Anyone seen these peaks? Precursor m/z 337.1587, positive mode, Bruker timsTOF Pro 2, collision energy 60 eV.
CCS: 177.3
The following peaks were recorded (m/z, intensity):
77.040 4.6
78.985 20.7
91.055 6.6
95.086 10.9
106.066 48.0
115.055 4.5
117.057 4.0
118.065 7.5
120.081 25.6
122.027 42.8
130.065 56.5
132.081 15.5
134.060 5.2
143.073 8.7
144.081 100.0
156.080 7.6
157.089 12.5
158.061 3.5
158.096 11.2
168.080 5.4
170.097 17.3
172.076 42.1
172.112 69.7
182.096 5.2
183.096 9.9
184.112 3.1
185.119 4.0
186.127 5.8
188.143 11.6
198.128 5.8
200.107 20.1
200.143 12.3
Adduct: [M+H]+
Neutral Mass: 336.1508
Precursor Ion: C17H25N2O3S+
Fragments: 172.112 C12H14N+; 172.076 C11H10NO+; 144.081 C10H10N+; 130.065 C9H8N+; 122.027 C3H8NO2S+; 120.081 C8H10N+; 106.066 C7H8N+; 78.985 CH3O2S+
Formula: C17H24N2O3S
Rdbe: 7
Groups: amide; sulfonamide; benzene ring
Smiles: CN(CC(=O)N1c2ccccc2C2(C)CCCCC12)S(C)(=O)=O
Name: N-{2-[(4aS,9aS)-4a-methyl-2,3,4,4a,9,9a-hexahydro-1H-carbazol-9-yl]-2-oxoethyl}-N-methylmethanesulfonamide
